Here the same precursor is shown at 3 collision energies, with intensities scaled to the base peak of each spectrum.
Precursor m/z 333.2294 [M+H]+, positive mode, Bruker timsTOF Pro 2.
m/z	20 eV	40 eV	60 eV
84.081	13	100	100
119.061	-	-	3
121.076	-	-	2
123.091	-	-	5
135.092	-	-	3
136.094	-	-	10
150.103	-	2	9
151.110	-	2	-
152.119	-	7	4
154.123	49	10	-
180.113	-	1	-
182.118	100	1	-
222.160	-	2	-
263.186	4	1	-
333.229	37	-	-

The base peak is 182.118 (C10H16NO2+) when the collision energy is low and 84.081 (C5H10N+) when it is high.
fragments: 182.118 C10H16NO2+, 154.123 C9H16NO+, 84.081 C5H10N+
formula: C18H28N4O2
smiles: CCCC(=O)N1CCCCC1C(=O)NCc1ccnc(N(C)C)c1
